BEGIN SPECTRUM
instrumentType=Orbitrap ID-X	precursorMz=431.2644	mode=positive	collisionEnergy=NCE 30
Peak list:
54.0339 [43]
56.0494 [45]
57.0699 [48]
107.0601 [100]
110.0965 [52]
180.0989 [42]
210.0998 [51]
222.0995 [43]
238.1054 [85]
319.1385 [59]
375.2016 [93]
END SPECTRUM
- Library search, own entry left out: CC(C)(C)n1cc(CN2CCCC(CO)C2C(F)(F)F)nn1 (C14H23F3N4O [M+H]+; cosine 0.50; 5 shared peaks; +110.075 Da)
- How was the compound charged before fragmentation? [M+H]+
- State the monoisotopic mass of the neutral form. 430.2553
- Formula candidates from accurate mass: C25H41Cl2F (+0.4 ppm), C15H38N6O6S (-0.5 ppm), C20H38ClF3N2O2 (-0.6 ppm), C21H33F3N4O2 (+3.6 ppm), C19H30N10O2 (+4.2 ppm); 39 CHNOPSFCl formulas within 5 ppm
- Neutral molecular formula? C19H30N10O2
- Main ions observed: 375.2016 C15H23N10O2+; 319.1385 C11H15N10O2+; 238.1054 C8H12N7O2+
- Signature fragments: 57.0699 = butyl cation
- Tentative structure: C(c1cn(CC(=O)O)nn1)N(Cc1cn(C(C)(C)C)nn1)Cc1cn(C(C)(C)C)nn1
- Compound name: BTTAA
